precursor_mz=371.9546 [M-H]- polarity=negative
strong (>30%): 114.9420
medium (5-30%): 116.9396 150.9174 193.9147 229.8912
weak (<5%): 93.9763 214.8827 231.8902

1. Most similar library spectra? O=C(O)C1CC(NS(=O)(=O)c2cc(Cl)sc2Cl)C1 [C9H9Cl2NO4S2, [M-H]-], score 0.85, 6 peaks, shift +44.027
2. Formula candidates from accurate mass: C13H6F2NO6PS (-0.7 ppm), C11H13Cl2NO5S2 (+1.8 ppm), C11H6ClFN5O3PS (+4.6 ppm); 111 CHNOPSFCl formulas within 10 ppm
3. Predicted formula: C11H13Cl2NO5S2
4. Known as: 2-(2,5-dichlorothiophene-3-sulfonamido)-3-(oxolan-3-yl)propanoic acid
5. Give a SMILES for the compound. O=C(O)C(CC1CCOC1)NS(=O)(=O)c1cc(Cl)sc1Cl
6. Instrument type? Bruker timsTOF Pro 2
7. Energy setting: 40 eV
8. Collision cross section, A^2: 173.0
